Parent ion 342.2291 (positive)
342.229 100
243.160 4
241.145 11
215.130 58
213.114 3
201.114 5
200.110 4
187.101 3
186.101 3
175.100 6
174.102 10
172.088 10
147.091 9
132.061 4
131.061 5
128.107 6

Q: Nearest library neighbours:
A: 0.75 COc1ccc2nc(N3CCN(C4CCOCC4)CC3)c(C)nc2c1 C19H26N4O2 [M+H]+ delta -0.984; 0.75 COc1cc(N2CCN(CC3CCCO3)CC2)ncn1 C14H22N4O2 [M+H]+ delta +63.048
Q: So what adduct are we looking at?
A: [M+H]+
Q: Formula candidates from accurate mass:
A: C19H27N5O (+0.8 ppm), C15H32FNO6 (+1.3 ppm), C17H32N3O2P (-4.1 ppm), C12H32N5O4P (+7.7 ppm); 19 CHNOPSFCl formulas within 10 ppm
Q: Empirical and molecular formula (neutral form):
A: C19H27N5O
Q: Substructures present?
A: tertiary amine, pyridine, piperazine, pyrazole
Q: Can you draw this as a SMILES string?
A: Cc1cc(C)n(-c2ccc(N3CCN(CC4CCOC4)CC3)nc2)n1
Q: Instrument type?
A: Bruker timsTOF Pro 2
Q: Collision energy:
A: stepped 20/40/60 eV
Q: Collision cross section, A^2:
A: 175.7
